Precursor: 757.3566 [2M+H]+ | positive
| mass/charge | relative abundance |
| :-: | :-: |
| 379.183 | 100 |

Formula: C23H23FN2O2
Precursor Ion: C46H47F2N4O4+
Instrument: Bruker timsTOF Pro 2
Collision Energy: 20 eV
Ccs: 275.8
